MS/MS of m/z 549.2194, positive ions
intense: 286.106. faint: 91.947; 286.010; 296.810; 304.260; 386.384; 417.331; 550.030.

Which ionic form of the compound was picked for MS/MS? [2M+Na]+. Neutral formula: C14H17NO4. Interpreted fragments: 286.106 C14H17NNaO4+. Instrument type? Bruker timsTOF Pro 2. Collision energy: 20 eV. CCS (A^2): 217.8.
